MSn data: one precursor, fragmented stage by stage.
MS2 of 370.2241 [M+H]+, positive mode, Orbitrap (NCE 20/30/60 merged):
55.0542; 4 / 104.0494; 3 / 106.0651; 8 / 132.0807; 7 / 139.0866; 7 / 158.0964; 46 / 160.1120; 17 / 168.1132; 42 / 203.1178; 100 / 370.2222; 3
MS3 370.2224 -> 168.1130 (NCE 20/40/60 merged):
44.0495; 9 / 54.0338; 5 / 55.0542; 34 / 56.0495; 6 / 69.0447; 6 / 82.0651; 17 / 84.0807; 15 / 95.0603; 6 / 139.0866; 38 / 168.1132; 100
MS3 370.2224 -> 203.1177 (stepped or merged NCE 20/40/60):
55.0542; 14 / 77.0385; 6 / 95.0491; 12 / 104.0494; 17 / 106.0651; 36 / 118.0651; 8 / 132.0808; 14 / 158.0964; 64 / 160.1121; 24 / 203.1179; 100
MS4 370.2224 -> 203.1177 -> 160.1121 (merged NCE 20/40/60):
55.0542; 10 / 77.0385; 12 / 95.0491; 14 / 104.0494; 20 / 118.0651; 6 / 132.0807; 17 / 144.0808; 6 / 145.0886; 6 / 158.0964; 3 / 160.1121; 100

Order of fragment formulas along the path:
C20H28N5O2+ -(C12H14N2O)-> C8H14N3O+
C20H28N5O2+ -(C8H13N3O)-> C12H15N2O+ -(CHNO)-> C11H14N+
{"formula": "C20H27N5O2", "smiles": "Cc1noc(C2CCCN(C(=O)NCC3CCN(c4ccccc4)C3)C2)n1"}
